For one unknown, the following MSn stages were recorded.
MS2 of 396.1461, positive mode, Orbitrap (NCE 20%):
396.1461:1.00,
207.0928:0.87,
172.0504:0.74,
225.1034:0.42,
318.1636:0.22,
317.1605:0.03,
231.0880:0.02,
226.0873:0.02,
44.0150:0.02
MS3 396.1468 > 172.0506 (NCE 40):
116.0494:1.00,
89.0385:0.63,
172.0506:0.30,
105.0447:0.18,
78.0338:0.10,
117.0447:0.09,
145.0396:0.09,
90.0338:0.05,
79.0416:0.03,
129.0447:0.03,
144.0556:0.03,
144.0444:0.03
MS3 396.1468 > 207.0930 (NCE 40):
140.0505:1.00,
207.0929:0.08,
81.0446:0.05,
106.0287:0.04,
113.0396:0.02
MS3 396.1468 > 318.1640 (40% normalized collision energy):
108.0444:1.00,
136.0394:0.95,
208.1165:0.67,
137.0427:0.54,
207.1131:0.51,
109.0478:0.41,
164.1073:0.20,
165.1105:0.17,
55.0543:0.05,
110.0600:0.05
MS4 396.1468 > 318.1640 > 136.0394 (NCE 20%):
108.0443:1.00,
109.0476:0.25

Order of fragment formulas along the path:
C20H19FN5O3+ -(C11H13FN2O2)-> C9H6N3O+
C20H19FN5O3+ -(C9H7N3O2)-> C11H12FN2O+
1. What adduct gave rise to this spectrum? [M+H]+
2. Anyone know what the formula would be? C20H18FN5O3
3. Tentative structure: COc1ccc(C2=NOC(CNC(=O)c3cn[nH]c3-c3ccncc3)C2)cc1F
